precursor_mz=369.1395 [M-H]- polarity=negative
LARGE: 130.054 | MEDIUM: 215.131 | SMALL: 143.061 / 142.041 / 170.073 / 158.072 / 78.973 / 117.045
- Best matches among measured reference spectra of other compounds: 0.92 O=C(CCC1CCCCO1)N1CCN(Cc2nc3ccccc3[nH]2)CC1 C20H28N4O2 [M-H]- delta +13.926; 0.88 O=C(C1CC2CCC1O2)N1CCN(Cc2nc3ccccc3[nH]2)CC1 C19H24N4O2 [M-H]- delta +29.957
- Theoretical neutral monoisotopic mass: 370.1463
- Formulas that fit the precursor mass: C19H22N4O2S (+1.2 ppm), C15H27FO7S (+1.7 ppm), C15H30O6S2 (-4.3 ppm), C21H20F2N2O2 (-6.8 ppm); 90 CHNOPSFCl formulas within 10 ppm
- Assigned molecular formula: C19H22N4O2S
- Report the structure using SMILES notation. O=S(=O)(Cc1ccccc1)N1CCN(Cc2nc3ccccc3[nH]2)CC1
- What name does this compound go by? 2-[(4-phenylmethanesulfonylpiperazin-1-yl)methyl]-1H-1,3-benzodiazole
- Instrument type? Bruker timsTOF Pro 2
- Which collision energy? 60 eV
- Collision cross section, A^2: 179.8
